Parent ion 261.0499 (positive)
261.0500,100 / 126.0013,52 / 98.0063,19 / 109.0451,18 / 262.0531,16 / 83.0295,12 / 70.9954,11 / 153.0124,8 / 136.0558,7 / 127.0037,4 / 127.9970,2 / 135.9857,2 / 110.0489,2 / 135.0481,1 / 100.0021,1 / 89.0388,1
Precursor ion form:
[M+H]+
Which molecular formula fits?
C13H9FN2OS
Functional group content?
benzene ring, thiophene, pyrimidine, aryl fluoride
Proposed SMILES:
Cc1ccc(F)cc1Oc1ncnc2ccsc12
Instrument:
Bruker timsTOF Pro 2
Energy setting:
20/40/60 eV combined
CCS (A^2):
156.1
